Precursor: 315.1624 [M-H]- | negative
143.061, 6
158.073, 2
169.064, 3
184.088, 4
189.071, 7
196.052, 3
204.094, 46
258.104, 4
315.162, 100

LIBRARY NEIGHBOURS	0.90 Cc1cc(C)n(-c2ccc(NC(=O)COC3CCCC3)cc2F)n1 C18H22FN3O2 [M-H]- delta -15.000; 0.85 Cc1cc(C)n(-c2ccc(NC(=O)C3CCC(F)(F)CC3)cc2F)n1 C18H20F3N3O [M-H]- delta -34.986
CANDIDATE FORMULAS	C17H21FN4O (-0.8 ppm), C20H20N4 (+2.8 ppm), C10H18F2N10 (+4.0 ppm), C14H22F2N4O2 (-4.4 ppm), C12H24N6O2S (+4.8 ppm); 14 CHNOPSFCl formulas within 5 ppm
FORMULA	C17H21FN4O
FRAGMENTS	258.104 C14H13FN3O-, 204.094 C11H11FN3-, 196.052 C11H6N3O-, 184.088 C11H10N3-
SMILES	Cc1cc(C)n(-c2ccc(NC(=O)C3CCN(C)C3)cc2F)n1
INSTRUMENT	Orbitrap ID-X
COLLISION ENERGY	merged NCE 20/45/60
